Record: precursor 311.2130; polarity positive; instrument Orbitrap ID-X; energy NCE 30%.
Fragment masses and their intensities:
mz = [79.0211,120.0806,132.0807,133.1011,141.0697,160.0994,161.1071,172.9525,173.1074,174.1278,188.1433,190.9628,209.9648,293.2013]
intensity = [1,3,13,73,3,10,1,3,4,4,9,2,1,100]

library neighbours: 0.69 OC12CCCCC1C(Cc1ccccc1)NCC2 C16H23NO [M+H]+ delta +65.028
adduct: [M+H]+
neutral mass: 310.2045
candidate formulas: C17H27FN2O2 (+0.2 ppm), C10H27FN8S (-2.0 ppm), C19H31ClO (-2.0 ppm), C20H26N2O (+3.9 ppm); 7 CHNOPSFCl formulas within 5 ppm
formula: C20H26N2O
rdbe: 9
groups: alcohol; tertiary amine; aniline nitrogen; benzene ring; piperazine
smiles: Cc1ccc(C(O)CN2CCN(c3ccccc3)CC2)c(C)c1
name: 1-(2,4-DIMETHYLPHENYL)-2-(4-PHENYLPIPERAZIN-1-YL)ETHAN-1-OL
